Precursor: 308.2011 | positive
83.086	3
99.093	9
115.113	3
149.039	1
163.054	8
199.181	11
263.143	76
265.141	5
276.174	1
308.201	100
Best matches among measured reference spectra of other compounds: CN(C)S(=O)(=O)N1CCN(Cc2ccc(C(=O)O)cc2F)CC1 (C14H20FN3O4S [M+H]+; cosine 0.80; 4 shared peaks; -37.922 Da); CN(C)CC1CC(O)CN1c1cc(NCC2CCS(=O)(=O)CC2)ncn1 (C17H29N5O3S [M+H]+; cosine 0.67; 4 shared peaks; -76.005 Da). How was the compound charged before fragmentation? [M+H]+. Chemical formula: C13H29N3O3S. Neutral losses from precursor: C2H7N (dimethylamine or ethylamine) to 263.143. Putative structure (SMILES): COCC(CN1CCN(S(=O)(=O)N(C)C)CC1)C(C)C. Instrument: Bruker timsTOF Pro 2. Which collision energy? 20 eV. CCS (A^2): 172.2.
